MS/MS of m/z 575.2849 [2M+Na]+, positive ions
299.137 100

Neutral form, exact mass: 276.1474
Anyone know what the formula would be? C15H20N2O3
Fragment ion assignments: 299.137 C15H20N2NaO3+
Which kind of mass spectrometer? Bruker timsTOF Pro 2
CE: 40 eV
CCS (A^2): 221.0
